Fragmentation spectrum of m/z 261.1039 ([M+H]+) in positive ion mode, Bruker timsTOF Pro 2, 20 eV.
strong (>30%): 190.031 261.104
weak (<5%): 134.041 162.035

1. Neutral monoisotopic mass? 260.0961
2. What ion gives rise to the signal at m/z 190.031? C10H5FNO2+
3. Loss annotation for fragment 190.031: C4H9N
4. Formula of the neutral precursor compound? C14H13FN2O2
5. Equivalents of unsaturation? 9
6. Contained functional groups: amide, benzene ring, aryl fluoride
7. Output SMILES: CC1CN(C(=O)c2ncoc2-c2ccccc2F)C1
